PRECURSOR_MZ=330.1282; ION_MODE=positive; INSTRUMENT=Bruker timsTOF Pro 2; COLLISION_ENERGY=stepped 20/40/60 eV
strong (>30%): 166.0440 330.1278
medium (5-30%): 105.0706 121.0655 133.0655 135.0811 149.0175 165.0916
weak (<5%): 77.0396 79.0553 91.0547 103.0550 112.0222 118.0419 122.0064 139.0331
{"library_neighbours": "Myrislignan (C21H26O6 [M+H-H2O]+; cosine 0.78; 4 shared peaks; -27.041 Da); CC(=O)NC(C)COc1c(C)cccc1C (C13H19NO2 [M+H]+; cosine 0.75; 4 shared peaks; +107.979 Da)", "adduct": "[M+H]+", "neutral_mass": "329.1198", "formula": "C17H19N3O2S", "fragments": "166.0440 C7H8N3S+, 165.0916 C10H13O2+, 149.0175 C7H5N2S+, 133.0655 C9H9O+, 105.0706 C8H9+", "smiles": "COCC(Nc1ncnc2scc(C)c12)c1cccc(OC)c1"}
